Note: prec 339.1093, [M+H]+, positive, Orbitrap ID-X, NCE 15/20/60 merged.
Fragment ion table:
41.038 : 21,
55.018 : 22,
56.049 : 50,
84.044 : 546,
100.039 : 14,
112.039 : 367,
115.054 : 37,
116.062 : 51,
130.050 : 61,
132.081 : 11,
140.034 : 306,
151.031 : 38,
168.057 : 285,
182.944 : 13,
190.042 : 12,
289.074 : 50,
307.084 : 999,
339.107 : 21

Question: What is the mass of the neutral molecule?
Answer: 338.1033
Question: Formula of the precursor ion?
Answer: C16H20ClN2O4+
Question: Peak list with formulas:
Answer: 307.084 C15H16ClN2O3+; 112.039 C5H6NO2+; 84.044 C4H6NO+
Question: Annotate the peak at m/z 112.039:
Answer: C5H6NO2+
Question: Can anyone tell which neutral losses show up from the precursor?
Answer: CH4O (methanol) to 307.084
Question: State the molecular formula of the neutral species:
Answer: C16H19ClN2O4
Question: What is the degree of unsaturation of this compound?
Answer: 8
Question: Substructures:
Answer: amide; imide; methoxy; benzene ring; aryl chloride
Question: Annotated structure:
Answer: COC(C)(CNC(=O)CN1C(=O)CCC1=O)c1cccc(Cl)c1
